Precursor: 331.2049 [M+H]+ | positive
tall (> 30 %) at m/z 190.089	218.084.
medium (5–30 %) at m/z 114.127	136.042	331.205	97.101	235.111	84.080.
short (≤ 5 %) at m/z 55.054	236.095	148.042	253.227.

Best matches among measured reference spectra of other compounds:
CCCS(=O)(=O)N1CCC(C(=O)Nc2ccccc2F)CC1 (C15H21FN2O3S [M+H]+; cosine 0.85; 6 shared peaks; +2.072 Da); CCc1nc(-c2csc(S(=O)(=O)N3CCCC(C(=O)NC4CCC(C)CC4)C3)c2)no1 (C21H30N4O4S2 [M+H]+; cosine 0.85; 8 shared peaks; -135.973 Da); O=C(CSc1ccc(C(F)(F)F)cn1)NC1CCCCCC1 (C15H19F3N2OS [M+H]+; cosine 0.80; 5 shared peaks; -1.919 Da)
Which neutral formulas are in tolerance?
C16H30N2O3S (-0.3 ppm), C16H27F5O (-1.8 ppm), C18H31ClO3 (+4.4 ppm); 12 CHNOPSFCl formulas within 5 ppm
Provide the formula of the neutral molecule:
C16H30N2O3S
Report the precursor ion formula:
C16H31N2O3S+
MS2 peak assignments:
235.111 C9H19N2O3S+; 218.084 C9H16NO3S+; 190.089 C8H16NO2S+; 136.042 C4H10NO2S+; 114.127 C7H16N+; 97.101 C7H13+; 84.080 C5H10N+; 55.054 C4H7+
Assigned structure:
CCCS(=O)(=O)N1CCC(C(=O)NC2CCCCC2C)CC1
Which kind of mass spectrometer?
Orbitrap ID-X
Energy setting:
NCE 30
